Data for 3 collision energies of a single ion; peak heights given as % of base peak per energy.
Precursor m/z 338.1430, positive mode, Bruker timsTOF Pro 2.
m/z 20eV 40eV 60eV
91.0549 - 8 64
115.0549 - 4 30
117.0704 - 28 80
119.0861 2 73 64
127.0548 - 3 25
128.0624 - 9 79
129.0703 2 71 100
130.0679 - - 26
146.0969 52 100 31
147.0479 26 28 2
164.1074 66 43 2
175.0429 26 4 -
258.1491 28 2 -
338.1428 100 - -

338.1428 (C17H24NO4S+) is most intense at low collision energy but is overtaken by 129.0703 (C10H9+) at high collision energy.
1. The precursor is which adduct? [M+H]+
2. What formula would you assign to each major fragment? 258.1491 C16H20NO2+; 175.0429 C7H11O3S+; 164.1074 C10H14NO+; 147.0479 C6H11O2S+; 146.0969 C10H12N+; 129.0703 C10H9+; 128.0624 C10H8+; 127.0548 C10H7+
3. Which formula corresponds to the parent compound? C17H23NO4S
4. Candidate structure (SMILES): CS(=O)(=O)CC1(CC(=O)N2CCc3ccccc3C2CO)CC1
5. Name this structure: 1-[1-(hydroxymethyl)-1,2,3,4-tetrahydroisoquinolin-2-yl]-2-[1-(methanesulfonylmethyl)cyclopropyl]ethan-1-one
